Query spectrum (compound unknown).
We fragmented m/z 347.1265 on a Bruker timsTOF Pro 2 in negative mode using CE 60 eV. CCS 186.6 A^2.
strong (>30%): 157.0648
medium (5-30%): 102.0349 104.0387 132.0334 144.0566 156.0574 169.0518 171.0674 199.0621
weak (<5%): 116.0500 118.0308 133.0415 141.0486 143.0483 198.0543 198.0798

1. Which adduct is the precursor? [M-H]-
2. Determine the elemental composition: C18H16N6O2
3. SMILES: COc1cccc(-c2noc(NCc3cccc(-c4nnc[nH]4)c3)n2)c1
